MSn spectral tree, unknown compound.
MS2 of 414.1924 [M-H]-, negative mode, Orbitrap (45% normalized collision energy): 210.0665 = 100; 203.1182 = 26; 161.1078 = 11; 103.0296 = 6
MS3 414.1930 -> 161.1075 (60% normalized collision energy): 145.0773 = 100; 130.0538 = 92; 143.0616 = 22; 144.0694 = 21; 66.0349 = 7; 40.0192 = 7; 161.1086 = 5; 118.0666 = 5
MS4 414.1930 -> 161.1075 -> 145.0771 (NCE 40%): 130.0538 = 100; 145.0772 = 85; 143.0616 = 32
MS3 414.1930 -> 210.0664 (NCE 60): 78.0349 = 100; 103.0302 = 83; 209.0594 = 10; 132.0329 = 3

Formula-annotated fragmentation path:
C24H24N5O2- -(C14H11N3O2)-> C10H13N2- -(CH4)-> C9H9N2-
C24H24N5O2- -(C12H16N2O)-> C12H8N3O-
Candidate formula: C24H25N5O2. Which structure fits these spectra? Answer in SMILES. CC(=O)N1CC(C)(C)c2ccc(NC(=O)c3cccnc3NCc3ccncc3)cc21.
